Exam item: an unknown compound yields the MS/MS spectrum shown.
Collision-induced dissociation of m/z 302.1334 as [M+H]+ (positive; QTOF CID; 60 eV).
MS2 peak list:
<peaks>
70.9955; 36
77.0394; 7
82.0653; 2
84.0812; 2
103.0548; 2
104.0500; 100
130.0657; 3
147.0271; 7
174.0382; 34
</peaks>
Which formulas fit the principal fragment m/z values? 174.0382 C10H8NS+, 104.0500 C7H6N+, 77.0394 C6H5+. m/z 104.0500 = C7H6N+. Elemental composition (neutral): C16H19N3OS. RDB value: 9. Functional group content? amide; tertiary amine; benzene ring; piperidine; thiazole. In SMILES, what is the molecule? NC(=O)C1CCCCN1Cc1csc(-c2ccccc2)n1.
